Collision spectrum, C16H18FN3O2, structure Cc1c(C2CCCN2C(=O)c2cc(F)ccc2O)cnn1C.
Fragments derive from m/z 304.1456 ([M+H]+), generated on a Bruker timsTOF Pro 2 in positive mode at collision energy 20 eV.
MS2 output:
> 30 % at m/z 70.066 [C4H8N+] / 149.108 / 166.135 / 208.078 [C11H11FNO2+] / 304.146 [C16H19FN3O2+].
5–30 % at m/z 97.077 [C5H9N2+] / 139.020 [C7H4FO2+].
CCS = 175.3
